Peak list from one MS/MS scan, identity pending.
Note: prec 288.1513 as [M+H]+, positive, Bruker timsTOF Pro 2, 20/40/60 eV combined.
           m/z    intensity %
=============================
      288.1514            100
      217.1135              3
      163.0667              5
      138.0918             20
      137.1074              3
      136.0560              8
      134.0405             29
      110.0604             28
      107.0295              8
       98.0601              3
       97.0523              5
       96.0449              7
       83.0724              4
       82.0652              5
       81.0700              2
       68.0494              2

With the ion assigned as [M+H]+, the free molecule has mass 288.1513 - 1.0073 = 287.1440.
10 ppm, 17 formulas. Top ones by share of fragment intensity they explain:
C13H19F2N3O2 -1.8 ppm, 70%
C16H18FN3O +2.2 ppm, 97%
C11H21N5O2S +8.5 ppm, 69%
C13H22FN3OS -9.5 ppm, 70%
On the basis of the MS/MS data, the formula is C16H18FN3O (+2.2 ppm; 9 rings and double bonds).
What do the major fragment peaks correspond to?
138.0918 C8H12NO+, loss of C8H7FN2
136.0560 C8H7FN+, loss of C8H12N2O
134.0405 C8H5FN+, loss of C8H14N2O
110.0604 C6H8NO+, loss of C10H11FN2
107.0295 C7H4F+, loss of C9H15N3O
97.0523 C5H7NO+, loss of C11H12FN2
96.0449 C5H6NO+, loss of C11H13FN2
Cleaved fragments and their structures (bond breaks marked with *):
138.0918 *CCCC1C(=O)N(C)CC1*
136.0560 *Cc1cc(F)ccc1C#N
134.0405 *Cc1cc(F)ccc1C#N
110.0604 *CC1C(=O)N(C)CC1*
The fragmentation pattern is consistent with CN1CC2C(CCCN2Cc2cc(F)ccc2C#N)C1=O, formula C16H18FN3O.
